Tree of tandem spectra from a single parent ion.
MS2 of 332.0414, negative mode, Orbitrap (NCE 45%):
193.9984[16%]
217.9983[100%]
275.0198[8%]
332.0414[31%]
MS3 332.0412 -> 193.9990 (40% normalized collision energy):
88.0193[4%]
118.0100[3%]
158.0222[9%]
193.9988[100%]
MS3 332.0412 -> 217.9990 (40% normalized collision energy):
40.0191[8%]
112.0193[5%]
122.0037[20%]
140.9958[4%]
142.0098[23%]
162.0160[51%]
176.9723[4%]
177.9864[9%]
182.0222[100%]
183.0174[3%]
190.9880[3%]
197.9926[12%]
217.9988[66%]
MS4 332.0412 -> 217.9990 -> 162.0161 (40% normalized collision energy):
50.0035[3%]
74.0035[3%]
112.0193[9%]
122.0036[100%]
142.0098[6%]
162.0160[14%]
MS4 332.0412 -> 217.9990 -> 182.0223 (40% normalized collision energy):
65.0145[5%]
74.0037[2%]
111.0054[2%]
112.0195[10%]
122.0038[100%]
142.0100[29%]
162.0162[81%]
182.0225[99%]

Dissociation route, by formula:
C13H10ClF3N3O2- -(C6H6N2O2)-> C7H4ClF3N-
Note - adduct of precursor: [M-H]-
Which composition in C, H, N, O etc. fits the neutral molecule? C13H11ClF3N3O2
Molecular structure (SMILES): Cn1c(Nc2ccc(Cl)c(C(F)(F)F)c2)cc(=O)n(C)c1=O
Which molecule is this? 6-[4-chloro-3-(trifluoromethyl)anilino]-1,3-dimethyl-2,4(1H,3H)-pyrimidinedione
